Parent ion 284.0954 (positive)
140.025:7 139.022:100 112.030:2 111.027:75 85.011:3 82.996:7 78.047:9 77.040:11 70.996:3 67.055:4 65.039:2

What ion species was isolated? [M+H]+
Q: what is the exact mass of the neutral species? 283.0878
Formula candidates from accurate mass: C13H17NO4S (+1.0 ppm), C16H14ClN3 (+1.8 ppm), C13H15ClFN3O (-2.3 ppm); 27 CHNOPSFCl formulas within 10 ppm
Neutral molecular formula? C13H17NO4S
Fragment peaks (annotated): 139.022 C7H7OS+; 111.027 C6H7S+; 67.055 C5H7+
Fragment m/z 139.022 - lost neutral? C6H11NO3
Double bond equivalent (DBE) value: 6
Exam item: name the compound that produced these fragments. 2-[4-(4,5-dimethylthiophene-3-carbonyl)morpholin-3-yl]acetic acid
Resolved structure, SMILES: Cc1scc(C(=O)N2CCOCC2CC(=O)O)c1C
Which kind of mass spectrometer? Bruker timsTOF Pro 2
Collision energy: 60 eV
CCS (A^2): 161.0
